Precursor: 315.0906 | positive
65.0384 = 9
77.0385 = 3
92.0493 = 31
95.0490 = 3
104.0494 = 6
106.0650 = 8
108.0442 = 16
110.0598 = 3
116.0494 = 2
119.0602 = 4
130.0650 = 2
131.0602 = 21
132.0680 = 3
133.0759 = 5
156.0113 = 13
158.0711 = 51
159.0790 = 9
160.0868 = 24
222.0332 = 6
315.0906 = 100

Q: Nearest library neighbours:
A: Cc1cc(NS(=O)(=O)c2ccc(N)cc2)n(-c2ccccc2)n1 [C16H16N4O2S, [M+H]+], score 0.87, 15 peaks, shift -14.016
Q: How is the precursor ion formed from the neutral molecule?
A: [M+H]+
Q: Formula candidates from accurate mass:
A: C13H16FN2O4P (+0.5 ppm), C12H18ClF3N2S (+0.6 ppm), C15H14N4O2S (-1.3 ppm), C9H13F3N4O5 (-1.5 ppm), C8H16F5N2O3P (+4.6 ppm); 30 CHNOPSFCl formulas within 5 ppm
Q: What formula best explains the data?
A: C15H14N4O2S
Q: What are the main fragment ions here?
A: 160.0868 C9H10N3+, 159.0790 C9H9N3+, 158.0711 C9H8N3+, 156.0113 C6H6NO2S+, 92.0493 C6H6N+
Q: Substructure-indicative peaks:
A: 77.0385 = phenyl
Q: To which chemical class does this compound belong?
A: Azoles / Pyrazoles
Q: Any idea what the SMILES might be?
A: Nc1ccc(S(=O)(=O)Nc2ccnn2-c2ccccc2)cc1
Q: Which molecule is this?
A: sulfaphenazole
Q: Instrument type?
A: Orbitrap ID-X, MSn scans merged into one pseudo-MS2
Q: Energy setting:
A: stepped or merged NCE 15/20/30/40/60
